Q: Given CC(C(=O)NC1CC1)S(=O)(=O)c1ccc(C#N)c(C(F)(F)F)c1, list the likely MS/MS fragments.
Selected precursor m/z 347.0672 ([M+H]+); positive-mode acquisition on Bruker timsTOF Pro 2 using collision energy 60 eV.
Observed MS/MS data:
<x>217.988 189.994 170.022 169.987 162.983 150.016 148.031 146.023 143.011 139.997 126.016 120.025 100.020 98.061</x>
<h>0.03 0.05 1.00 0.03 0.02 0.09 0.03 0.02 0.07 0.04 0.04 0.06 0.02 0.04</h>
